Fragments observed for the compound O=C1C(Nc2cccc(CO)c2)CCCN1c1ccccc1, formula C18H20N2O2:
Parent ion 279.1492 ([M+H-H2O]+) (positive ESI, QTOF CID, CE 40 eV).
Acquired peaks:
M/Z int Ion
158.095 10
146.097 100 C10H12N+
144.081 94 C10H10N+
143.074 54 C10H9N+
132.082 9 C9H10N+
131.073 7 C9H9N+
130.066 25 C9H8N+
118.066 7 C8H8N+
117.071 6 C9H9+
117.058 20 C8H7N+
106.066 18 C7H8N+
91.055 9 C7H7+
